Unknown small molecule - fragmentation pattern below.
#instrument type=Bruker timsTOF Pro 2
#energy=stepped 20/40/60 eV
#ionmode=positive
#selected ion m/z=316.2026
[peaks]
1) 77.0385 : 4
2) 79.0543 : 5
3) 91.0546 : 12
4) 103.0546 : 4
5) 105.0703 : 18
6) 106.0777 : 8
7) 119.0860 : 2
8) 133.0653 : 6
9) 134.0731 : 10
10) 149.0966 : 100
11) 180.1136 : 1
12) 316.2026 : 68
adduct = [M+H]+
formula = C18H25N3O2
smiles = COCc1nc(C)cc(N(C)Cc2cc(C)c(OC)c(C)c2)n1
